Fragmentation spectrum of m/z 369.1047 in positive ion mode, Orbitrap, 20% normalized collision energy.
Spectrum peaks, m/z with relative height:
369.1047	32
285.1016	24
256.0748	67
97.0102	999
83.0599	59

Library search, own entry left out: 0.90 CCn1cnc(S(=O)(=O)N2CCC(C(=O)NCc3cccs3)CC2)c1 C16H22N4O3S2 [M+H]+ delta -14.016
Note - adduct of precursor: [M+H]+
Formula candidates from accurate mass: C12H16ClF3N6O2 (-0.3 ppm), C15H20N4O3S2 (-0.7 ppm), C13H22FN2O5PS (+0.9 ppm), C12H24ClF3N2OS2 (+1.0 ppm), C16H13FN8S (+1.7 ppm); 67 CHNOPSFCl formulas within 5 ppm
Suggest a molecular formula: C15H20N4O3S2
Proposed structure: c1csc(CNC(=O)N2CCC(S(=O)(=O)c3nccn3C)CC2)c1
